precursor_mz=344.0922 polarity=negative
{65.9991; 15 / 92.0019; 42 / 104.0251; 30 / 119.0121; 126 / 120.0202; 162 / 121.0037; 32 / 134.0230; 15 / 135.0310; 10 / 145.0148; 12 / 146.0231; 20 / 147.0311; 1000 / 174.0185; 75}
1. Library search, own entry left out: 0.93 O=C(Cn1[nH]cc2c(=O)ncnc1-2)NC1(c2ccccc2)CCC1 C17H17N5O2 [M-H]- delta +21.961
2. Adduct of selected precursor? [M-H]-
3. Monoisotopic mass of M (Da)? 345.0993
4. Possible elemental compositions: C16H16ClN5O2 (+0.6 ppm), C15H24NO2PS2 (+2.5 ppm), C22H11N5 (-5.7 ppm), C10H21Cl2N5O4 (+7.0 ppm), C11H13F6N5O (-8.6 ppm); 78 CHNOPSFCl formulas within 10 ppm
5. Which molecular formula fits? C16H16ClN5O2
6. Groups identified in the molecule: amide; benzene ring; pyrazole; pyrimidine; aryl chloride
7. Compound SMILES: CN(C(=O)Cn1[nH]cc2c(=O)ncnc1-2)C(C)c1ccccc1Cl
8. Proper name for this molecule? N-[1-(2-chlorophenyl)ethyl]-N-methyl-2-{4-oxo-1H,2H,4H-pyrazolo[3,4-d]pyrimidin-1-yl}acetamide
9. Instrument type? Bruker timsTOF Pro 2
10. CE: 60 eV
11. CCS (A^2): 180.5
